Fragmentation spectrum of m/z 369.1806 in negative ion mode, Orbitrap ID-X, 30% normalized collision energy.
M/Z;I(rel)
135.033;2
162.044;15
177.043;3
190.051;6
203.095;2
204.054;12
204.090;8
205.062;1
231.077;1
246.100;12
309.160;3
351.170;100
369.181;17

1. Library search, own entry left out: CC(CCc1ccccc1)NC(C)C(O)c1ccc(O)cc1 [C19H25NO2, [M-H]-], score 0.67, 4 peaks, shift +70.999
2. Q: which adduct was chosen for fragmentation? [M-H]-
3. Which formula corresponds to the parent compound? C21H26N2O4
4. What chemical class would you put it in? Benzoxazinones
5. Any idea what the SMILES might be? Cc1ccccc1CC(C)(C)NCC(O)c1ccc(O)c2c1OCC(=O)N2
